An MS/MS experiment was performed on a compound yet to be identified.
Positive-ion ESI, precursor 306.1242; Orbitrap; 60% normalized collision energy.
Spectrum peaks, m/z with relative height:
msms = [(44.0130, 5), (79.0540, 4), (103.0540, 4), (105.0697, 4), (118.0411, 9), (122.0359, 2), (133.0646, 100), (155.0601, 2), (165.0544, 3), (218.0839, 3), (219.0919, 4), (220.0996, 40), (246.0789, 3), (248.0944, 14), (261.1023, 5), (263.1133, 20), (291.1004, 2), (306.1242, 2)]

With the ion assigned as [M+H]+, the free molecule has mass 306.1242 - 1.0073 = 305.1169.
For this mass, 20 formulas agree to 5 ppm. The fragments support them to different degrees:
C9H17FN7O2P +1.3 ppm, 90%
C18H15N3O2 +1.6 ppm, 90%
C8H13F2N9O2 +2.9 ppm, 90%
Rather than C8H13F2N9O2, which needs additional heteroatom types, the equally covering C18H15N3O2 is selected (+1.6 ppm, RDBE 13).
Peak-by-peak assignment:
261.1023 C17H13N2O+, loss of formamide (or NH3 + CO) (CH3NO)
248.0944 C16H12N2O+, loss of C2H4NO
246.0789 C16H10N2O+, loss of C2H6NO
220.0996 C15H12N2+, loss of C3H4NO2
219.0919 C15H11N2+, loss of C3H5NO2
79.0540 C6H7+, loss of C12H9N3O2
44.0130 CH2NO+, loss of C17H14N2O
Fragment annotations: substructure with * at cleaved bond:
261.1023 *c1ccc(-c2nccc(-c3ccc(OC)cc3)n2)cc1
248.0944 *Oc1ccc(-c2ccnc(-c3ccc(*)cc3)n2)cc1
246.0789 *Oc1ccc(-c2ccnc(-c3ccc(*)cc3)n2)cc1
Answer: C18H15N3O2, COc1ccc(-c2ccnc(-c3ccc(C(N)=O)cc3)n2)cc1
